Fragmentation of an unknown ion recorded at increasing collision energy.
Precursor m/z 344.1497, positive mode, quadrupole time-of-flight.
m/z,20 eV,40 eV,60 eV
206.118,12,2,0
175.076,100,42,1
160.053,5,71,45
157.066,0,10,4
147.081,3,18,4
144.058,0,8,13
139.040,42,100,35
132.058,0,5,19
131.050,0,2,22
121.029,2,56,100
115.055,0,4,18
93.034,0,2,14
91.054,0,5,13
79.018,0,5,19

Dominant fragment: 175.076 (C11H11O2+) at low energy, 121.029 (C7H5O2+) at high energy.
Which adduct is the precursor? [M+H]+. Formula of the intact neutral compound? C19H21NO5. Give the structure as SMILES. COc1cccc(C2CC2C(=O)N(C)Cc2cc(C(=O)O)c(C)o2)c1. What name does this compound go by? 5-({1-[2-(3-methoxyphenyl)cyclopropyl]-N-methylformamido}methyl)-2-methylfuran-3-carboxylic acid.
